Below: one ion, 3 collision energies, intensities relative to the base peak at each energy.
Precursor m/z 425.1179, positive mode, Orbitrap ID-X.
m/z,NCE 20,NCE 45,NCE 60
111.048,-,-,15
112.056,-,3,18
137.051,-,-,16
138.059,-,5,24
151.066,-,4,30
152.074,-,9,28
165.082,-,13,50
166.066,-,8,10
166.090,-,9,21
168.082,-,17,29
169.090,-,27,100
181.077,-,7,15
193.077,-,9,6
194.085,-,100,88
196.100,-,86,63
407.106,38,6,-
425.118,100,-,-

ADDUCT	[M+H]+
FRAGMENTS	407.106 C19H20FN2O5S+; 181.077 C9H10FN2O+; 168.082 C9H11FNO+; 165.082 C9H10FN2+; 151.066 C8H8FN2+; 137.051 C7H6FN2+; 112.056 C6H7FN+
FORMULA	C19H21FN2O6S
SMILES	CCOc1ccc(S(=O)(=O)Nc2cc(F)cc(N3CCOCC3)c2)cc1C(=O)O
